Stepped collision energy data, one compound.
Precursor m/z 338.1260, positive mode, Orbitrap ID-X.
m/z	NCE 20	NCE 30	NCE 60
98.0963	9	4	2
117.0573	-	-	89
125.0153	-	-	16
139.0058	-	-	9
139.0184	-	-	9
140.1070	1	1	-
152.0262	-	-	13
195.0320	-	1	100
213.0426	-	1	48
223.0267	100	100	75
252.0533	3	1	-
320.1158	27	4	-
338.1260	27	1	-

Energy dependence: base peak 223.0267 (C10H8ClN2O2+) at low CE -> 195.0320 (C9H8ClN2O+) at high CE.
- Precursor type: [M+H]+
- Key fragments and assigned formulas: 320.1158 C16H19ClN3O2+, 223.0267 C10H8ClN2O2+, 213.0426 C9H10ClN2O2+, 195.0320 C9H8ClN2O+, 152.0262 C8H7ClN+, 125.0153 C7H6Cl+, 117.0573 C8H7N+
- Suggest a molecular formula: C16H20ClN3O3
- Identify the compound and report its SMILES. CC1CCN(C(=O)c2cc(N3CCNC3=O)ccc2Cl)CC1O
